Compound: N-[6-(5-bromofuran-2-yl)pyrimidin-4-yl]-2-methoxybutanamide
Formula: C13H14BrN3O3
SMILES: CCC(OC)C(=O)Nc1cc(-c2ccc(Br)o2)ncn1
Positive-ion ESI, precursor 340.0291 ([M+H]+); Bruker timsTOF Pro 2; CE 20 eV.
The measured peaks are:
strong (>30%): 239.977 [C8H7BrN3O+] 340.030 [C13H15BrN3O3+]
medium (5-30%): 280.008 [C11H11BrN3O+] 308.004 [C12H11BrN3O2+]
weak (<5%): 253.993 [C9H9BrN3O+] 265.956 [C9H5BrN3O2+] 312.035 [C12H15BrN3O2+]
CCS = 172.9
